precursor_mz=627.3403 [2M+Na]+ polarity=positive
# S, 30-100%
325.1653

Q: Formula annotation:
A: C16H22N4O2
Q: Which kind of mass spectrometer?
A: Bruker timsTOF Pro 2
Q: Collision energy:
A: 20/40/60 eV combined
Q: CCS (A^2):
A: 243.2
